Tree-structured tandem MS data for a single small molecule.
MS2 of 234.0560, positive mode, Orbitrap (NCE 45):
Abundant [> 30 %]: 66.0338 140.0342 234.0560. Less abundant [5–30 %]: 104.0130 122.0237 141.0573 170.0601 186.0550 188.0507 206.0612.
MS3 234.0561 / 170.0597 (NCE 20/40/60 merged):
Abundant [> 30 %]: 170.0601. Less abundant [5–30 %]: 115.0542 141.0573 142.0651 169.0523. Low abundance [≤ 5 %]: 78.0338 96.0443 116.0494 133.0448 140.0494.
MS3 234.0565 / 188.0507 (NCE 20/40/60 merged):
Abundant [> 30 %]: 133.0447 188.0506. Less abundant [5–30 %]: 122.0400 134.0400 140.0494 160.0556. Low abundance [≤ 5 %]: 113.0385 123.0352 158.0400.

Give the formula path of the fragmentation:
C12H9FNO3+, minus CHFO2 gives C11H8NO+
C12H9FNO3+, minus CH2O2 gives C11H7FNO+
Question: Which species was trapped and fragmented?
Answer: [M+H]+
Question: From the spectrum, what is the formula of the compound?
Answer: C12H8FNO3
Question: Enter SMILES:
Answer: O=C(O)c1ccnc(Oc2ccccc2F)c1
